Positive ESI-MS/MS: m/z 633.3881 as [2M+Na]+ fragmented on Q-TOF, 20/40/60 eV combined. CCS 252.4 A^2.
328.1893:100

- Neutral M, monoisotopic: 305.1991
- Suggest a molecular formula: C18H27NO3
